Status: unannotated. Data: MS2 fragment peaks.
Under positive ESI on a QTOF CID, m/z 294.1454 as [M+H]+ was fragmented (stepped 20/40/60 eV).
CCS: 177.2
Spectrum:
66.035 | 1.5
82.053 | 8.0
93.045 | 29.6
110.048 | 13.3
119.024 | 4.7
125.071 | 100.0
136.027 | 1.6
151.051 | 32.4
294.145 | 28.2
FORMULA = C14H19N3O4
SMILES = COc1cc(NC(=O)NC2CCC(C(=O)O)CC2)ccn1
